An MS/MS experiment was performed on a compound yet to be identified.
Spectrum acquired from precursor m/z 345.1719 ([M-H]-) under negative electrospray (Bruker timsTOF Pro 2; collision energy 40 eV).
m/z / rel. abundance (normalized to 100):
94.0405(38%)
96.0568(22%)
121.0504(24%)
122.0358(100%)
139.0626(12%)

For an [M-H]- ion, the uncharged species has mass 345.1719 + 1.0073 = 346.1792 Da.
10 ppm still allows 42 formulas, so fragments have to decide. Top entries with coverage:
C17H27FO6 0.0 ppm, 100%
C21H22N4O -0.5 ppm, 100%
C16H22F4N4 +3.2 ppm, 100%
C20H26O5 +3.3 ppm, 100%
C14H19FN10 +3.9 ppm, 100%
C20H26O5 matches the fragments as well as C21H22N4O; still, the formula is C21H22N4O (-0.5 ppm, RDBE 13).
Formulas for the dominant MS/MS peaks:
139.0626 C5H7N4O-, loss of C16H14
122.0358 C5H4N3O-, loss of C16H17N
121.0504 C5H5N4-, loss of C16H16O
96.0568 C4H6N3-, loss of C17H15NO
94.0405 C4H4N3-, loss of C17H17NO
Candidate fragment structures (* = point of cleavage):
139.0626 *N(*)C(=O)CCc1nnc[nH]1
122.0358 *C(=O)CCc1nnc[nH]1
96.0568 *CCc1nnc[nH]1
94.0405 *CCc1nnc[nH]1
It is 1-(1-benzyl-1,2,3,4-tetrahydroisoquinolin-2-yl)-3-(4H-1,2,4-triazol-3-yl)propan-1-one, C21H22N4O; SMILES string O=C(CCc1nnc[nH]1)N1CCc2ccccc2C1Cc1ccccc1.
